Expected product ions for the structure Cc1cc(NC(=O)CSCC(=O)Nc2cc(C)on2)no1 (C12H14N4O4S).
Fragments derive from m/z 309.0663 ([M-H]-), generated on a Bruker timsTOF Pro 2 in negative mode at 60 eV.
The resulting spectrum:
strong (>30%): 96.0327 [C4H4N2O-] 82.0298 [C4H4NO-] 72.9759 [C2HOS-]
medium (5-30%): 97.0412 [C4H5N2O-] 82.9980 86.9922 [C3H3OS-] 83.9915 [C3H2NS-] 135.0181 112.9939
weak (<5%): 65.9983 [C3NO-] 126.0022 123.0181 [C5H3N2O2-]
Ion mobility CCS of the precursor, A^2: 174.2
